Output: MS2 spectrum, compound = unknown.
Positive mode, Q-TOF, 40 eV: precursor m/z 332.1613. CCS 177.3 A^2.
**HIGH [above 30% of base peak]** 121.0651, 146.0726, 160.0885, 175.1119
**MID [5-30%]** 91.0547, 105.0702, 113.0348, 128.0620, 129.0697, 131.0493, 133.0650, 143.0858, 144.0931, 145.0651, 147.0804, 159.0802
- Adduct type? [M+H]+
- Mass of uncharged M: 331.1532
- Precursor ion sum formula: C17H22N3O4+
- Label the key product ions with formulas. 175.1119 C12H15O+; 147.0804 C10H11O+; 121.0651 C8H9O+
- Fragment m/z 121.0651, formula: C8H9O+
- Neutral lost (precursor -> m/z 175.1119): C5H7N3O3
- What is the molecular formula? C17H21N3O4
- Total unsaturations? 9
- Any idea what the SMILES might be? COc1cccc(C2CC(C)CN2C(=O)Cn2nc(C)oc2=O)c1
